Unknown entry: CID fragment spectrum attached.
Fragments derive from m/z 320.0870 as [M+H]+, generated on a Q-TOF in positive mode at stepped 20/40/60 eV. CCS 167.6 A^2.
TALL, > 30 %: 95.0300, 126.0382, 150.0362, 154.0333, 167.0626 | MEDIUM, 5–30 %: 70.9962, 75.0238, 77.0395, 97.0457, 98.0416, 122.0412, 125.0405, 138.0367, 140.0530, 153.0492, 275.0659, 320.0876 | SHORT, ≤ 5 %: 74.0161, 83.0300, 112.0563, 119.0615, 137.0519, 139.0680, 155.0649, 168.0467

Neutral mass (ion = [M+H]+): 320.0870 - 1.0073 = 319.0797 Da.
64 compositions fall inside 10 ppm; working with C15H14FN3O2S (+2.0 ppm; RDBE 10).
Peak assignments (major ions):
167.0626 C8H8FN2O+, loss of C7H7NOS
125.0405 C7H6FO+, loss of C8H9N3OS
97.0457 C6H6F+, loss of C9H9N3O2S
95.0300 C6H4F+, loss of C9H11N3O2S
Best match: 5-[(2-ethyl-1,3-thiazol-4-yl)methyl]-3-[(3-fluorophenoxy)methyl]-1,2,4-oxadiazole (C15H14FN3O2S), SMILES CCc1nc(Cc2nc(COc3cccc(F)c3)no2)cs1
